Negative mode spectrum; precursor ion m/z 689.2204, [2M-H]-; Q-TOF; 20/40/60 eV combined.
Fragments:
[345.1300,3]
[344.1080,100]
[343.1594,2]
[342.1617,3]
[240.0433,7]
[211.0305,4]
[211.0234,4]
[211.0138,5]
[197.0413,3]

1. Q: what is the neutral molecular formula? C17H19N3O3S
2. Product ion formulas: 240.0433 C9H10N3O3S-
3. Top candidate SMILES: NS(=O)(=O)c1ccc(CNC(=O)N2CCC2c2ccccc2)cc1
